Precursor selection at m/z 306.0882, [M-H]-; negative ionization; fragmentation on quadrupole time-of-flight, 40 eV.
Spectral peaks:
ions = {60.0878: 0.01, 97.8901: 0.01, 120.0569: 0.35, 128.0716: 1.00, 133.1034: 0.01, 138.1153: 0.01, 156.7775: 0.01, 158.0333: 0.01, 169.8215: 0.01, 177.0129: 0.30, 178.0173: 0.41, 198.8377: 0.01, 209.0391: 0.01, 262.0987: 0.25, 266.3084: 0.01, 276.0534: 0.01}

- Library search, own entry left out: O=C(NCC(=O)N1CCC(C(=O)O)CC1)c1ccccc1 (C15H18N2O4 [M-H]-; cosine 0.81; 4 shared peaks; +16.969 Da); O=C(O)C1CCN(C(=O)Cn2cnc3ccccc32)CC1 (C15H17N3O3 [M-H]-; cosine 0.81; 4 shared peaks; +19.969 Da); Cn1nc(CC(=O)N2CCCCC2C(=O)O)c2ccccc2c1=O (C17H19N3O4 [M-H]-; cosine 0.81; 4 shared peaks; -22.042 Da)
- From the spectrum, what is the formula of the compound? C16H18ClNO3
- Top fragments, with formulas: 178.0173 C10H7ClO-; 177.0129 C10H6ClO-; 128.0716 C6H10NO2-
- Structural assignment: O=C(O)C1CCN(C(=O)C2CC2c2cccc(Cl)c2)CC1
